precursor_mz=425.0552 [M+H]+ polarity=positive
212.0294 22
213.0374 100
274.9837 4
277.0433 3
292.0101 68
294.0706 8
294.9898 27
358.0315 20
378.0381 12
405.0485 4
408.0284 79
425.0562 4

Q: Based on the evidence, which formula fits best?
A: C17H14F2N4O3S2
Q: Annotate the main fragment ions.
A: 408.0284 C17H12F2N3O3S2+; 292.0101 C13H10NO3S2+; 213.0374 C13H9OS+
Q: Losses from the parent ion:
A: H3N (ammonia) to 408.0284
Q: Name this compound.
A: N-[1-(difluoromethyl)-1H-pyrazol-4-yl]-2-[(4-sulfamoylphenyl)sulfanyl]benzamide
Q: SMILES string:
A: NS(=O)(=O)c1ccc(Sc2ccccc2C(=O)Nc2cnn(C(F)F)c2)cc1
Q: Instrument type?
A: Bruker timsTOF Pro 2
Q: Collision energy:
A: 20 eV
Q: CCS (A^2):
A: 190.9
